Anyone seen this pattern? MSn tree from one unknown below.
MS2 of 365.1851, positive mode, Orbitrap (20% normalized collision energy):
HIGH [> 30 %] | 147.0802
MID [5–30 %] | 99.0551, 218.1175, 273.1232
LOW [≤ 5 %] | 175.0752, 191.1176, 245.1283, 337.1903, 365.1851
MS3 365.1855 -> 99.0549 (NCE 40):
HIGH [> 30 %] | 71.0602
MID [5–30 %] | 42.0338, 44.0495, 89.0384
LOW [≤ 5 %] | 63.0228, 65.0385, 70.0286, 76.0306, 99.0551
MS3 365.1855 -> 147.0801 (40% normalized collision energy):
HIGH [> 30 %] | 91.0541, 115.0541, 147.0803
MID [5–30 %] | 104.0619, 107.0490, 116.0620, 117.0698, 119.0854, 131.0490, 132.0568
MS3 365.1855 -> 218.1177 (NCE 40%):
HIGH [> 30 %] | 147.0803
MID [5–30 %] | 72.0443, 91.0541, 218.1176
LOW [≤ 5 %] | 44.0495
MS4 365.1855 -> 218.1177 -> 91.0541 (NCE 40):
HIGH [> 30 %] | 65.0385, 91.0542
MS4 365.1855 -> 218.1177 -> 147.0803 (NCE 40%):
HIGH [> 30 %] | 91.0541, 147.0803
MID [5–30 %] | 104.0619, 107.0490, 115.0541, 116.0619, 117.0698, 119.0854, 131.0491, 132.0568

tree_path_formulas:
C22H25N2O3+ -(C18H18O2)-> C4H7N2O+
C22H25N2O3+ -(C12H14N2O2)-> C10H11O+
C22H25N2O3+ -(C9H9NO)-> C13H16NO2+ -(C6H9NO2)-> C7H7+
C22H25N2O3+ -(C9H9NO)-> C13H16NO2+ -(C3H5NO)-> C10H11O+
adduct	[M+H]+
formula	C22H24N2O3
smiles	COc1ccc2c(c1)C(C(=O)N1CCNC(=O)C1c1ccccc1C)CC2
name	4-(6-methoxy-2,3-dihydro-1H-indene-1-carbonyl)-3-(2-methylphenyl)piperazin-2-one
